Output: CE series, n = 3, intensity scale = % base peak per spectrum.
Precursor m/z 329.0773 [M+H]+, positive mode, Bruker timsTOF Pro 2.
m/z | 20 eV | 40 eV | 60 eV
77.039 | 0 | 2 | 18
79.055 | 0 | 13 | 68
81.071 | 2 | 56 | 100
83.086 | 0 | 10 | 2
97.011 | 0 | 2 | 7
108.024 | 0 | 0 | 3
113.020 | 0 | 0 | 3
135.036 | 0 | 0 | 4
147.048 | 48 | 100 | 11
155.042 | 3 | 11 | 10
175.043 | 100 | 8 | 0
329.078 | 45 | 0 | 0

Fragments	155.042 C7H5F2N2+; 147.048 C6H11O2S+; 81.071 C6H9+; 77.039 C6H5+
Formula	C14H14F2N2O3S
Smiles	C1CC(Cc2nc(-c3ccc(F)cc3F)no2)CS(=O)(=O)C1
